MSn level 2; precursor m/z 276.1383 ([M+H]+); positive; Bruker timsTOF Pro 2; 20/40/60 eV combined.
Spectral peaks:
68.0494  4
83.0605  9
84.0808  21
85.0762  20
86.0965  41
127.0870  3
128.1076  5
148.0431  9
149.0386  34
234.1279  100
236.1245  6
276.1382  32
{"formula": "C11H21N3O3S", "fragments": "234.1279 C9H20N3O2S+, 149.0386 C4H9N2O2S+, 86.0965 C5H12N+", "smiles": "CC(=O)N1CCN(S(=O)(=O)N2CCCCC2)CC1", "name": "1-[4-(piperidine-1-sulfonyl)piperazin-1-yl]ethan-1-one"}
